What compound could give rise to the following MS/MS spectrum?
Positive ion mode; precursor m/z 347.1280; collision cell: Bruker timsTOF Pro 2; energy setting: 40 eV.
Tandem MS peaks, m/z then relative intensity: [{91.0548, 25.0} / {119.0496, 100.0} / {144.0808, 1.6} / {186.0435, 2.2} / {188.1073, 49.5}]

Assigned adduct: [M+H]+. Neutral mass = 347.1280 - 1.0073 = 346.1207 Da.
Mass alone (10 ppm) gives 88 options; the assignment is C17H19ClN4O2, error +3.1 ppm, RDBE 10.
MS2 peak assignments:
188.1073 C12H14NO+, loss of C5H6ClN3O
119.0496 C8H7O+, loss of C9H13ClN4O
91.0548 C7H7+, loss of C10H13ClN4O2
Fragment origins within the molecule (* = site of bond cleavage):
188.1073 *CCN(CC*)C(=O)c1ccc(C)cc1
119.0496 *C(=O)c1ccc(C)cc1
91.0548 *c1ccc(C)cc1
We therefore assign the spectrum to COc1ncc(Cl)c(N2CCN(C(=O)c3ccc(C)cc3)CC2)n1, a compound of formula C17H19ClN4O2.
